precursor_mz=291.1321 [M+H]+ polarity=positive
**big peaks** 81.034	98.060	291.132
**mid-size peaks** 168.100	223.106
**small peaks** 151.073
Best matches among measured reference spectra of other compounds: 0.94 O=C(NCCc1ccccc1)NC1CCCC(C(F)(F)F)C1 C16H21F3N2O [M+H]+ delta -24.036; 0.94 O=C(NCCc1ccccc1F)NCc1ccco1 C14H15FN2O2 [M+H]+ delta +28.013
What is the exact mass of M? 290.1242
What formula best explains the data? C13H17F3N2O2
Predicted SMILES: O=C(NCc1ccco1)NC1CCCC(C(F)(F)F)C1
Best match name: 3-[(furan-2-yl)methyl]-1-[3-(trifluoromethyl)cyclohexyl]urea
Which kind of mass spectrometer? Bruker timsTOF Pro 2
Which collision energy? 20 eV
CCS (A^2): 164.6
